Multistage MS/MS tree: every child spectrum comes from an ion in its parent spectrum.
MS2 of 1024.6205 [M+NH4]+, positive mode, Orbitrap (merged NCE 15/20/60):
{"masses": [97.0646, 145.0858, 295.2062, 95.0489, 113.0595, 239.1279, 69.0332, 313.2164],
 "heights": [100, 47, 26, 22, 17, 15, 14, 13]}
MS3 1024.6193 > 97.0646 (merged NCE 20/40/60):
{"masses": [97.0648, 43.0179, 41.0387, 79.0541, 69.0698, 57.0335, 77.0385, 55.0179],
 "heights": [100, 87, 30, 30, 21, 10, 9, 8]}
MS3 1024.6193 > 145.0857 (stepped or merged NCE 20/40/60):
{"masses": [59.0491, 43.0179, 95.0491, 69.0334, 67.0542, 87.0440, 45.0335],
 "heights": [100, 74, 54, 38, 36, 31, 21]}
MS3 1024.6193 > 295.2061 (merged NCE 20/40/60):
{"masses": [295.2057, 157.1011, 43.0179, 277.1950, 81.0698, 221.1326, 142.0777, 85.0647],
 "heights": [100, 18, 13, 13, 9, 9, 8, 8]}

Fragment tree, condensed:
C54H90NO17+ -(C48H81NO16)-> C6H9O+
C54H90NO17+ -(C47H77NO14)-> C7H13O3+
Question: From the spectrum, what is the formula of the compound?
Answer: C54H86O17
Question: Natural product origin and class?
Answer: Terpenoids > Steroids
Question: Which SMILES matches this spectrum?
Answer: CC=C(C)C(=O)OC1CC2C(CC=C3CC(OC4CC(OC)C(OC5CC(OC)C(OC6CC(OC)C(OC7CC(OC)C(O)C(C)O7)C(C)O6)C(C)O5)C(C)O4)CCC32C)C2(O)CCC(C(C)=O)C12C
